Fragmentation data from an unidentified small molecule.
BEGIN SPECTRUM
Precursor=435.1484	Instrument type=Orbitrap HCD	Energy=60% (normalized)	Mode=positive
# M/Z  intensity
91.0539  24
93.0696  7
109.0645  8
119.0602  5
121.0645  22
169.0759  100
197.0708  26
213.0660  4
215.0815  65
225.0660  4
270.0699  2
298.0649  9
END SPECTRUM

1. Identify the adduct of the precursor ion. [M+H]+
2. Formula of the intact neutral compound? C23H22N4O3S
3. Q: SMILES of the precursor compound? COc1ccccc1CNC(=O)CSc1nc2c(-c3ccccc3)c[nH]c2c(=O)n1C
